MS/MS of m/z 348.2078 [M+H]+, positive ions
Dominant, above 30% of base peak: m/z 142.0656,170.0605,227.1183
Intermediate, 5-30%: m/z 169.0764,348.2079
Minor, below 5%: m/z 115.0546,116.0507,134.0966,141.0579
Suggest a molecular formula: C22H25N3O. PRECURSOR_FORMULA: C22H26N3O+. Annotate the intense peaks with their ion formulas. 227.1183 C14H15N2O+; 170.0605 C11H8NO+; 142.0656 C10H8N+. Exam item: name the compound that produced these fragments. N-{3-[ethyl(phenyl)amino]propyl}-2-(quinolin-8-yl)acetamide. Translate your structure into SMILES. c1ccc2cccnc2c1CC(=O)NCCCN(CC)c1ccccc1. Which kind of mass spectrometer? Bruker timsTOF Pro 2. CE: 20/40/60 eV combined. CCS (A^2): 181.8.
